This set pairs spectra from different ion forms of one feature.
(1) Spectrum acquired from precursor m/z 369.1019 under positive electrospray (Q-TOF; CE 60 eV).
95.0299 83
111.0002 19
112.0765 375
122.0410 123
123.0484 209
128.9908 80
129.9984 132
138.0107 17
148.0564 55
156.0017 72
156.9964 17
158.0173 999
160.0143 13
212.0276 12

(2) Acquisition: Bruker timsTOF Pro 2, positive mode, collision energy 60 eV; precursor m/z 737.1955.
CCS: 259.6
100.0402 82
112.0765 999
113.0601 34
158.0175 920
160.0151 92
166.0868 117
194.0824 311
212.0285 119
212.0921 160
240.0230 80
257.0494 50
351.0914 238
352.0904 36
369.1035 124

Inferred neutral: 368.0946 from 369.1019 as [M+H]+, 368.0941 from 737.1955 as [2M+H]+
{"formula": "C17H18ClFN2O4", "fragments": "from the [2M+H]+ precursor, 212.0921 C10H14NO4+; 113.0601 C6H9O2+; 112.0765 C6H10NO+; 100.0402 C4H6NO2+", "smiles": "O=C(O)CC1CC(NC(=O)C2CC(=O)N(c3ccc(Cl)c(F)c3)C2)C1"}
